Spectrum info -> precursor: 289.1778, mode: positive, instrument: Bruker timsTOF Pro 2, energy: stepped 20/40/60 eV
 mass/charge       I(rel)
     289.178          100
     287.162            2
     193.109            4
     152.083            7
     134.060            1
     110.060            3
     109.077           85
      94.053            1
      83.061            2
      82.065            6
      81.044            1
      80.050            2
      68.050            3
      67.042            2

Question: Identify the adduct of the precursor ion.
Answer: [M+H]+
Question: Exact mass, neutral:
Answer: 288.1699
Question: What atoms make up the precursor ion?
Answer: C14H21N6O+
Question: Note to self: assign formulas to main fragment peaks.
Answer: 193.109 C9H13N4O+, 152.083 C7H10N3O+, 109.077 C6H9N2+, 82.065 C5H8N+, 68.050 C4H6N+
Question: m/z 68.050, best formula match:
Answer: C4H6N+
Question: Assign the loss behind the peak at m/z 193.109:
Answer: C5H8N2
Question: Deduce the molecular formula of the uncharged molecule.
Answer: C14H20N6O
Question: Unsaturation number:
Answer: 8
Question: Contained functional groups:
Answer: phenol, tertiary amine, aniline nitrogen, pyrrolidine, pyrazole, pyrimidine
Question: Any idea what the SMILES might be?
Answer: Cn1cc(CCN2CCC(c3cc(O)nc(N)n3)C2)cn1
